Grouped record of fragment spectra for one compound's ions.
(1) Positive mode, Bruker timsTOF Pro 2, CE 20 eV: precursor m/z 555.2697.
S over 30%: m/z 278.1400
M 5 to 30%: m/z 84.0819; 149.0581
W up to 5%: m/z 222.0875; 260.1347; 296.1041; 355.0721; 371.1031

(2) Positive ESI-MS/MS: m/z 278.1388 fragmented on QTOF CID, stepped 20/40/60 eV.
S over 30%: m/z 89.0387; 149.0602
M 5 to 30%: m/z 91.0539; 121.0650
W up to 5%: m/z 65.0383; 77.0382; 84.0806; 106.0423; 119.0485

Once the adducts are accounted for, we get 277.1312 from 555.2697 as [2M+H]+; 277.1315 from 278.1388 as [M+H]+.
Formula	C15H19NO4
Fragments	from the [2M+H]+ precursor, 278.1400 C15H20NO4+; 149.0581 C9H9O2+; 84.0819 C5H10N+
Smiles	COCc1cccc(C(=O)N(C2CC2)C(C)C(=O)O)c1
